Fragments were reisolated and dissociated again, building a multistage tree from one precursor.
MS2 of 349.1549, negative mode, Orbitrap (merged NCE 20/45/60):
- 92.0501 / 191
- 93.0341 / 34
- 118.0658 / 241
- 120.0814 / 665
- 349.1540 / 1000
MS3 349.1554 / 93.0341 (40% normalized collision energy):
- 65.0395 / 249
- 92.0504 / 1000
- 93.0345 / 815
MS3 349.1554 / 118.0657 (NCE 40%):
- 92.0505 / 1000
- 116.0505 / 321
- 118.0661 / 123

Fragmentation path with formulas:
C21H21N2O3-, minus C13H13NO3 gives C8H8N-
ADDUCT	[M-H]-
FORMULA	C21H22N2O3
NAME	Paquinimod
SMILES	CCc1cccc2c1c(O)c(C(=O)N(CC)c1ccccc1)c(=O)n2C
